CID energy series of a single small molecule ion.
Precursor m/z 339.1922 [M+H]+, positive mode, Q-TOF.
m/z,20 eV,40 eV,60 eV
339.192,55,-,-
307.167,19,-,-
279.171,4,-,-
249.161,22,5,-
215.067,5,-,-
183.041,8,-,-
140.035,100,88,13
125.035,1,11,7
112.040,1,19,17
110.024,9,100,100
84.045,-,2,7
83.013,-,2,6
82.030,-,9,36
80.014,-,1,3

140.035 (C6H6NO3+) dominates at low energy and 110.024 (C5H4NO2+) at high energy.
Question: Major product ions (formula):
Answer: 307.167 C16H23N2O4+, 249.161 C14H21N2O2+, 140.035 C6H6NO3+, 125.035 C5H5N2O2+, 112.040 C5H6NO2+, 110.024 C5H4NO2+, 82.030 C4H4NO+
Question: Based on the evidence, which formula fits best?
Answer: C17H26N2O5
Question: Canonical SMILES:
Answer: COC(=O)c1ncoc1COCC(=O)NCC1(C)CCCCCC1
